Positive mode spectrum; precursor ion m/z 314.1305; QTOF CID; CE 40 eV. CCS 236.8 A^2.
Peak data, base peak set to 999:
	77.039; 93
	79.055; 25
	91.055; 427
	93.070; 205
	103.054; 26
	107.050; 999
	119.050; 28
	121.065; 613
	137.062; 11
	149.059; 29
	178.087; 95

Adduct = [M+H]+
Formula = C17H16FN3O2
Smiles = CNC(=O)COc1cccc(CNc2ccc(F)cc2C#N)c1
Name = 2-(3-{[(2-cyano-4-fluorophenyl)amino]methyl}phenoxy)-N-methylacetamide
